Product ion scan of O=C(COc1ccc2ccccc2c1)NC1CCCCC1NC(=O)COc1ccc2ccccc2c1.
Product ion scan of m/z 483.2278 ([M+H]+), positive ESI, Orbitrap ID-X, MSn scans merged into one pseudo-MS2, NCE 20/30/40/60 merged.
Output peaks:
81.070 = 43, 98.096 = 26, 110.096 = 27, 138.115 = 80, 157.065 = 55, 281.165 = 100, 282.149 = 69, 483.227 = 49
